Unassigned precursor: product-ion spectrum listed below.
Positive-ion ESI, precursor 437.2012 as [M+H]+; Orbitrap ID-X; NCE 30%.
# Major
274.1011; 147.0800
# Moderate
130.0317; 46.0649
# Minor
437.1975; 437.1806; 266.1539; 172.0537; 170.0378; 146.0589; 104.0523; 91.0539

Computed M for [M+H]+: 437.2012 - 1.0073 = 436.1939
For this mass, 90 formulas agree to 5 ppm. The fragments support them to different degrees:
C13H25FN10O6 -0.8 ppm, 95%
C16H30ClFN8OS +0.8 ppm, 100%
C15H30FN8O2PS +1.2 ppm, 100%
C21H29FN4O3S -1.2 ppm, 100%
C24H28N4O2S +1.4 ppm, 100%
Parsimony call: C24H28N4O2S (+1.4 ppm, RDBE 13) beats C21H29FN4O3S, which covers the fragments equally but needs more heteroatom kinds.
Given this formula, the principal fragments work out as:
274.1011 C14H16N3OS+, loss of C10H13NO
172.0537 C6H10N3OS+, loss of C18H19NO
170.0378 C6H8N3OS+, loss of C18H21NO
147.0800 C10H11O+, loss of C14H18N4OS
104.0523 C4H10NS+, loss of C20H19N3O2
Substructure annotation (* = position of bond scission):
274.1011 *C(Cc1ccccc1)c1nnc(N2CCSCC2)o1
172.0537 *c1nnc(N2CCSCC2)o1
170.0378 *c1nnc(N2CCSCC2)o1
147.0800 *C(=O)c1ccc(C(C)C)cc1
Record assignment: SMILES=c1cc(C(C)C)ccc1C(=O)NC(Cc1ccccc1)c1nnc(N2CCSCC2)o1; formula=C24H28N4O2S
